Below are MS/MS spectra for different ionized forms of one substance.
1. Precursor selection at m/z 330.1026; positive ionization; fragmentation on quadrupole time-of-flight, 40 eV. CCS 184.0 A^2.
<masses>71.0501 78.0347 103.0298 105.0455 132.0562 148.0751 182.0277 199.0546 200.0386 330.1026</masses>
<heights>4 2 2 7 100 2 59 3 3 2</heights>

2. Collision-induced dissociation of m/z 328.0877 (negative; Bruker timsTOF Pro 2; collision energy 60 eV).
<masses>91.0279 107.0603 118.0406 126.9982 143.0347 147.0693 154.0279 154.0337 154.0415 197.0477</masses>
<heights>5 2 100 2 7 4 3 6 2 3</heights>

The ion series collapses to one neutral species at 329.0953 from 330.1026 as [M+H]+; 329.0950 from 328.0877 as [M-H]-.
What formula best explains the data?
C15H15N5O2S
Assign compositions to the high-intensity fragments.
from the [M+H]+ precursor, 199.0546 C8H11N2O2S+, 182.0277 C8H8NO2S+, 132.0562 C7H6N3+, 71.0501 C4H7O+
Any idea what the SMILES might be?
O=C(NCc1nc2ncccc2[nH]1)c1csc(C2CCCO2)n1
Name:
N-({3H-imidazo[4,5-b]pyridin-2-yl}methyl)-2-(oxolan-2-yl)-1,3-thiazole-4-carboxamide
